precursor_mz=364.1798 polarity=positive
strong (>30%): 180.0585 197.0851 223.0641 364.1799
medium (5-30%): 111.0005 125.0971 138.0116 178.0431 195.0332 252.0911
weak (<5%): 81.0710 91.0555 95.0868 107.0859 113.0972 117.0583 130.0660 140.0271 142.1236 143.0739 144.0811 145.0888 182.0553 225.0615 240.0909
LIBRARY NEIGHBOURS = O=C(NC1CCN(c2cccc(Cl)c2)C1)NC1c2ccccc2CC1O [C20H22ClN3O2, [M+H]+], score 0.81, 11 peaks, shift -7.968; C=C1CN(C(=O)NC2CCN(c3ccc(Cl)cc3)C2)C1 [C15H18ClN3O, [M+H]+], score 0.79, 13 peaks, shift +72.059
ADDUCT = [M+H]+
NEUTRAL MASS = 363.1714
CANDIDATE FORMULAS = C19H26ClN3O2 (+3.2 ppm), C13H25N5O7 (-7.9 ppm), C20H29NOS2 (+9.5 ppm); 54 CHNOPSFCl formulas within 10 ppm
FORMULA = C19H26ClN3O2
SMILES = C1(NC(=O)NCC2CCOC2C(=C)C)CCN(c2cccc(Cl)c2)C1
INSTRUMENT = Bruker timsTOF Pro 2
COLLISION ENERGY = stepped 20/40/60 eV
CCS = 192.4
